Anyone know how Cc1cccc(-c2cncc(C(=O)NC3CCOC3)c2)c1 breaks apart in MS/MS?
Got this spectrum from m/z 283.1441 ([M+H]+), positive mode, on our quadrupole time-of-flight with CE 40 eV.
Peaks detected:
strong (>30%): 213.103 196.076 170.097 169.088 168.081
medium (5-30%): 283.145 255.113 237.103 225.103 223.088 198.092 195.093 167.074 155.073 154.065 141.070
Collision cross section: 176.9
